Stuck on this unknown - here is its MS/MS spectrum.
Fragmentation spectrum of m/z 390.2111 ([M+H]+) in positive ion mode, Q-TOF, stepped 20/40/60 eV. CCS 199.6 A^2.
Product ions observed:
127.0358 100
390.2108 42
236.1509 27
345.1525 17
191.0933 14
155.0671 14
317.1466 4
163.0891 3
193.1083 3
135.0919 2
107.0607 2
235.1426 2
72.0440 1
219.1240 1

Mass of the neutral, [M+H]+ basis: 390.2111 - 1.0073 = 389.2038 Da
10 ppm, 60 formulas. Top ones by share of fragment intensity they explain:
C17H26F3N5O2 -0.1 ppm, 89%
C15H31N7OS2 +1.7 ppm, 92%
C20H25F2N5O +2.8 ppm, 98%
C20H33F2NS2 +4.0 ppm, 94%
Most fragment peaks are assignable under C20H25F2N5O, so it is kept (+2.8 ppm, RDBE 10).
Explaining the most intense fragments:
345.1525 C18H19F2N4O+, loss of dimethylamine or ethylamine (C2H7N)
236.1509 C11H18N5O+, loss of C9H8F2
191.0933 C9H11N4O+, loss of C11H15F2N
155.0671 C9H9F2+, loss of C11H17N5O
127.0358 C7H5F2+, loss of C13H21N5O
Cleaved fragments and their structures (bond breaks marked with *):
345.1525 *C(=O)c1ccc(N2CCN(C(CC)c3ccc(F)cc3F)CC2)nn1
236.1509 *N1CCN(c2ccc(C(=O)N(C)C)nn2)CC1
155.0671 *C(CC)c1ccc(F)cc1F
127.0358 *C(*)c1ccc(F)cc1F
Everything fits c1(C(=O)N(C)C)ccc(N2CCN(C(CC)c3ccc(F)cc3F)CC2)nn1, a C20H25F2N5O molecule.
